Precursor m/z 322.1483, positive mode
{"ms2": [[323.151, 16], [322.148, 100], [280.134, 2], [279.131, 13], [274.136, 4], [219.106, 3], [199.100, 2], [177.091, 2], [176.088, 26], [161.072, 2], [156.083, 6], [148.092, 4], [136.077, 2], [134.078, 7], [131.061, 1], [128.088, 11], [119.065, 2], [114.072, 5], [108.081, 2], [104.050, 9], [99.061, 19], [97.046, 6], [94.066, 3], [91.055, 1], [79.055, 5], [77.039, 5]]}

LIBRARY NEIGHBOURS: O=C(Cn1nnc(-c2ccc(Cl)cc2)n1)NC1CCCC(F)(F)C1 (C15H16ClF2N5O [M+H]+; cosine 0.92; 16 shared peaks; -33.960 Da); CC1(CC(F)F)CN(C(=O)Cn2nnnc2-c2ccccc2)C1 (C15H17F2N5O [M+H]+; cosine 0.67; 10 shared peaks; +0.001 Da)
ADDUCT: [M+H]+
FORMULA: C15H17F2N5O
NAME: N-(4,4-difluorocyclohexyl)-2-(5-phenyl-2H-1,2,3,4-tetrazol-2-yl)acetamide
SMILES: O=C(Cn1nnc(-c2ccccc2)n1)NC1CCC(F)(F)CC1
INSTRUMENT: Bruker timsTOF Pro 2
COLLISION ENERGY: stepped 20/40/60 eV
CCS: 182.7
